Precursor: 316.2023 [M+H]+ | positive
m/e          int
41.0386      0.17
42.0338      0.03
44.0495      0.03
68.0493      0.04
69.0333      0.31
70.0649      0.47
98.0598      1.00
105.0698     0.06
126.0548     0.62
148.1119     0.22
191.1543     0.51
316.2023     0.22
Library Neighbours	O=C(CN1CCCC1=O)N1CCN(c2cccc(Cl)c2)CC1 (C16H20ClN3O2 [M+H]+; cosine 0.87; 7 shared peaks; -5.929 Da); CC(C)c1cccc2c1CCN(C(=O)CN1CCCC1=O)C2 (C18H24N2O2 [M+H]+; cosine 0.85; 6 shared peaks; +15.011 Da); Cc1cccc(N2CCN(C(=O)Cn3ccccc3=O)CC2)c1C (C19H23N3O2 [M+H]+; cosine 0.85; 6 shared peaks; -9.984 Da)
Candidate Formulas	C18H25N3O2 (+1.1 ppm), C8H23F2N9O2 (+2.4 ppm), C17H30ClNO2 (-4.7 ppm); 12 CHNOPSFCl formulas within 5 ppm
Formula	C18H25N3O2
Precursor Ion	C18H26N3O2+
Fragments	191.1543 C12H19N2+; 126.0548 C6H8NO2+; 98.0598 C5H8NO+
Class	Organoheterocyclic compounds > Diazinanes > Piperazines
Smiles	Cc1cccc(C)c1N1CCN(C(=O)CN2CCCC2=O)CC1
Instrument	Orbitrap ID-X, MSn scans merged into one pseudo-MS2
Collision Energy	stepped or merged NCE 20/30/40/60
